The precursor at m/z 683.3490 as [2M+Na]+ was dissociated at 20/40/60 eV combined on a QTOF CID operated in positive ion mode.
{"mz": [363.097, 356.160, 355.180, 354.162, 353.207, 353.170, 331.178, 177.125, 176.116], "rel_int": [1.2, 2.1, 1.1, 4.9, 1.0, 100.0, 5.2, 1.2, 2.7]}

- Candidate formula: C16H22N6O2
- Can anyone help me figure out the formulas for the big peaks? 353.170 C16H22N6NaO2+
- Groups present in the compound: amide, morpholine, pyrazole, pyrimidine
- Best-matching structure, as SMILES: c1cnc(N(C)C)nc1C1CN(C(=O)c2cc(CC)n[nH]2)CCO1
